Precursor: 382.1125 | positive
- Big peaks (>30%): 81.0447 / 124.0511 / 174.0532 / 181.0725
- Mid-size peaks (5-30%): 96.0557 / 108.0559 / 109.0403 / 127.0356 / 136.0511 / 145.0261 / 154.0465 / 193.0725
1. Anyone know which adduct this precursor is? [M+H]+
2. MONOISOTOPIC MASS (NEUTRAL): 381.1049
3. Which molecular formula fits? C16H14F3N5O3
4. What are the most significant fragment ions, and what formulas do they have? 193.0725 C8H9N4O2+, 181.0725 C7H9N4O2+, 174.0532 C8H7F3N+, 154.0465 C8H6F2N+, 145.0261 C7H4F3+, 127.0356 C7H5F2+
5. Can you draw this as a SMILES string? Cn1c(=O)c2c(ncn2CC(=O)Nc2ccc(C(F)(F)F)cc2)n(C)c1=O
6. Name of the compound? 2-(1,3-dimethyl-2,6-dioxo-2,3,6,7-tetrahydro-1H-purin-7-yl)-N-[4-(trifluoromethyl)phenyl]acetamide
7. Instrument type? Bruker timsTOF Pro 2
8. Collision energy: 60 eV
9. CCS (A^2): 191.6
